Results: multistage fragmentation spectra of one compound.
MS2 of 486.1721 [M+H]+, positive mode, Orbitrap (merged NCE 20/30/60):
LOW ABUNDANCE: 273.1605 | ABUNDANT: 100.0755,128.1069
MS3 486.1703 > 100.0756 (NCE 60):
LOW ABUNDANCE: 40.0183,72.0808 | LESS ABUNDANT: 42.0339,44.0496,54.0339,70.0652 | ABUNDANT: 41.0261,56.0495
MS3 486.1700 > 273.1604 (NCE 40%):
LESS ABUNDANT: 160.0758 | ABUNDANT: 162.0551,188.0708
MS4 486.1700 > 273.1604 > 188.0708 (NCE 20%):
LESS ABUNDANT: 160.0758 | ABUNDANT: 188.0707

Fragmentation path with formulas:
C24H26ClFN5O3+ -(C19H16ClFN4O2)-> C5H10NO+
Formula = C24H25ClFN5O3
Class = Organoheterocyclic compounds > Diazanaphthalenes > Benzodiazines
Smiles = C=CC(=O)Nc1cc2c(Nc3ccc(F)c(Cl)c3)ncnc2cc1OCCCN1CCOCC1
Name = Canertinib
